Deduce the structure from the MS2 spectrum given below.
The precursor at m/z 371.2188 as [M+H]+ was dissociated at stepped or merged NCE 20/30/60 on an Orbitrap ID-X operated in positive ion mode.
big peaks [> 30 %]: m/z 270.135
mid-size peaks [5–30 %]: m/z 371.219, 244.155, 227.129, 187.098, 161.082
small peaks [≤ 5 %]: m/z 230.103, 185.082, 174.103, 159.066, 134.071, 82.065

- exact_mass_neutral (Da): 370.2117
- Parent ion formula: C19H27N6O2+
- Assigned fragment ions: 270.135 C14H16N5O+, 244.155 C13H18N5+, 227.129 C13H15N4+, 187.098 C10H11N4+, 161.082 C8H9N4+, 82.065 C5H8N+
- m/z 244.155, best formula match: C13H18N5+
- If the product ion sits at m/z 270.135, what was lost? C5H11NO
- What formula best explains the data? C19H26N6O2
- Unsaturation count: 10
- Anyone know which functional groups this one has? urea, piperidine
- Proposed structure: O=C(NC1CCOCC1)N1CCC(c2nnc3ccc(C4CC4)nn23)CC1
